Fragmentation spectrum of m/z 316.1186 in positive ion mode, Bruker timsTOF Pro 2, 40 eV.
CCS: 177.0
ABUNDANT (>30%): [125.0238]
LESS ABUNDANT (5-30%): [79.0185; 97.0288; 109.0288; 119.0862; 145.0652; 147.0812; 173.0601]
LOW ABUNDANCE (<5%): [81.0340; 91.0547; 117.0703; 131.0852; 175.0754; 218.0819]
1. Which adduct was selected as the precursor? [M+H]+
2. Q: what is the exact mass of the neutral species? 315.1107
3. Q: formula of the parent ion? C17H18NO5+
4. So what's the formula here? C17H17NO5
5. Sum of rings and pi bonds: 10
6. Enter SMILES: C1(C(=O)NCc2ccc(C(=O)O)o2)Cc2cc(C)c(C)cc2O1
